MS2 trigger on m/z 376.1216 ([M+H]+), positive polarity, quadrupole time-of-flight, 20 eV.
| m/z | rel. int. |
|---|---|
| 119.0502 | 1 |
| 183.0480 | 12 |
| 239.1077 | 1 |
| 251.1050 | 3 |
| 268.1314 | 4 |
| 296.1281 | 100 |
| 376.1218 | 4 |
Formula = C19H21NO5S
Smiles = CC1Oc2ccccc2OC1C(=O)NCc1ccc(CS(C)(=O)=O)cc1
